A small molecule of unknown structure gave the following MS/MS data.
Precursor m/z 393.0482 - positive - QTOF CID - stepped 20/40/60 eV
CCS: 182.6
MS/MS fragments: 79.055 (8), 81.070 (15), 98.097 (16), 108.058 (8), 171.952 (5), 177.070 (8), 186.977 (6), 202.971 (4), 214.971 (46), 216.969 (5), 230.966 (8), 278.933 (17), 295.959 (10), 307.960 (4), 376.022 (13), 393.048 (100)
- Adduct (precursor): [M+H]+
- What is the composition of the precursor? C14H22BrN2O4S+
- Major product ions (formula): 376.022 C14H19BrNO4S+; 295.959 C8H11BrNO4S+; 278.933 C8H8BrO4S+; 214.971 C8H8BrO2+; 108.058 C7H8O+; 98.097 C6H12N+; 81.070 C6H9+; 79.055 C6H7+
- Empirical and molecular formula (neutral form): C14H21BrN2O4S
- Note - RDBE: 5
- What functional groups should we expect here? methoxy, primary amine, sulfonamide, benzene ring, aryl bromide
- Annotation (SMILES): COc1cc(Br)c(S(=O)(=O)NC2CCCC2CN)cc1OC
